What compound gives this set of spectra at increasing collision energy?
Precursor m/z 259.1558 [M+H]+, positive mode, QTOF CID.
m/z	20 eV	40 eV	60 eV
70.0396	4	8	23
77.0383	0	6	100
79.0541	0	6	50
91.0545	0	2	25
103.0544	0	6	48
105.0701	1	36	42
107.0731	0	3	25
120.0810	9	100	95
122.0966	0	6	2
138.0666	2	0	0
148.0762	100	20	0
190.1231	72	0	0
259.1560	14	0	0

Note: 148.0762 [C9H10NO+] is the top peak at low CE, replaced by 77.0383 [C6H5+] once the energy is high.
Major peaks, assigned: 190.1231 C12H16NO+; 148.0762 C9H10NO+; 120.0810 C8H10N+; 107.0731 C7H9N+; 105.0701 C8H9+; 103.0544 C8H7+; 91.0545 C7H7+; 77.0383 C6H5+
Formula: C14H18N4O
Proposed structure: Cc1ccc(NC(=O)CC(C)n2cncn2)c(C)c1
What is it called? N-(2,4-dimethylphenyl)-3-(1H-1,2,4-triazol-1-yl)butanamide
